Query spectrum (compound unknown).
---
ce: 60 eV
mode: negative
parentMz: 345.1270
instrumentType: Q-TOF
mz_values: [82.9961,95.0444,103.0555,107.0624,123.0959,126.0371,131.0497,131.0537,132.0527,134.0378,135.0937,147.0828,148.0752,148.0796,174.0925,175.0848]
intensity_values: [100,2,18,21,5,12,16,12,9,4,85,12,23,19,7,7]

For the [M-H]- case the neutral comes to 345.1270 + 1.0073 = 346.1343 Da.
Mass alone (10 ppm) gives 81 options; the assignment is C18H22N2O3S, error -2.4 ppm, RDBE 9.
Formulas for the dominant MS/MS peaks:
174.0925 C11H12NO-, loss of C7H9NO2S
148.0752 C9H10NO-, loss of C9H11NO2S
131.0497 C9H7O-, loss of C9H14N2O2S
126.0371 C6H8NS-, loss of C12H13NO3
103.0555 C8H7-, loss of C10H14N2O3S
Cleaved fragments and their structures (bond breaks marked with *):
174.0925 *c1ccc(CCC(=O)NC(*)C)cc1
148.0752 *NC(=O)CCc1ccc(*)cc1
126.0371 *c1csc(C(C)C)n1
103.0555 *CCc1ccc(*)cc1
What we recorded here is 4-[2-({1-[2-(propan-2-yl)-1,3-thiazol-4-yl]ethyl}carbamoyl)ethyl]benzoic acid, with formula C18H22N2O3S and SMILES CC(C)c1nc(C(C)NC(=O)CCc2ccc(C(=O)O)cc2)cs1.
